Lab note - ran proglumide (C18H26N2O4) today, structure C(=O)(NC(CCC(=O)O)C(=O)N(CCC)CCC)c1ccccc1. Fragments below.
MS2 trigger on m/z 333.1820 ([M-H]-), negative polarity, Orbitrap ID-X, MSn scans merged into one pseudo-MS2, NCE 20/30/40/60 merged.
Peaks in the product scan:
116.0504/35 = C8H6N-
120.0453/17 = C7H6NO-
121.0293/59
160.0403/35 = C9H6NO2-
188.0714/26 = C11H10NO2-
232.0607/33 = C12H10NO4-
261.1598/24 = C15H21N2O2-
333.1807/100 = C18H25N2O4-
